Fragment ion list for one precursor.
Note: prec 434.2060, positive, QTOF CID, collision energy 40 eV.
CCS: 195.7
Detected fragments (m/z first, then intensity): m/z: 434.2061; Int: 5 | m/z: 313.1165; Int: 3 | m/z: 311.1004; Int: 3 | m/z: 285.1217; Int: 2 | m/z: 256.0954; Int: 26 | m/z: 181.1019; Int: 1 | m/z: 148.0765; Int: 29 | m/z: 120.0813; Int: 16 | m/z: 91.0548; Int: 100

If [M+H]+ is correct, the neutral compound is 434.2060 - 1.0073 = 433.1987 Da.
130 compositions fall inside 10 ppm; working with C23H26F3N3O2 (+2.3 ppm; RDBE 11).
Major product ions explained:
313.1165 C15H16F3N2O2+, loss of C8H11N
256.0954 C13H13F3NO+, loss of C10H14N2O
120.0813 C8H10N+, loss of C15H17F3N2O2
Fragment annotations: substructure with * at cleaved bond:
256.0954 *C(=O)C1CN(Cc2ccccc2)CC1C(F)(F)F
Best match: 1-benzyl-N-methyl-N-{[4-(methylcarbamoyl)phenyl]methyl}-4-(trifluoromethyl)pyrrolidine-3-carboxamide (C23H26F3N3O2), SMILES CNC(=O)c1ccc(CN(C)C(=O)C2CN(Cc3ccccc3)CC2C(F)(F)F)cc1
